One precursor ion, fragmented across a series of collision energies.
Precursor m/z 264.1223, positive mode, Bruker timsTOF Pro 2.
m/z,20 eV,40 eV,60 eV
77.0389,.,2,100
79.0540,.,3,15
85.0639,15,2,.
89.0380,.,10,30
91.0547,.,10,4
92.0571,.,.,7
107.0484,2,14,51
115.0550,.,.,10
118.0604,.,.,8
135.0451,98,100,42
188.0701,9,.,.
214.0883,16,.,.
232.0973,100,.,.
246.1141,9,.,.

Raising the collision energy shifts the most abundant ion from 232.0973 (C13H14NO3+) to 77.0389 (C6H5+).
1. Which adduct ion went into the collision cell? [M+H]+
2. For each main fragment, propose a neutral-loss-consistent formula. 232.0973 C13H14NO3+; 214.0883 C13H12NO2+; 135.0451 C8H7O2+; 107.0484 C7H7O+; 91.0547 C7H7+; 89.0380 C7H5+; 85.0639 C5H9O+; 79.0540 C6H7+
3. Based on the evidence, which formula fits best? C14H17NO4
4. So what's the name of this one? 3-[(2-cyclopropyl-2-methoxyacetamido)methyl]benzoic acid
5. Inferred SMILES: COC(C(=O)NCc1cccc(C(=O)O)c1)C1CC1
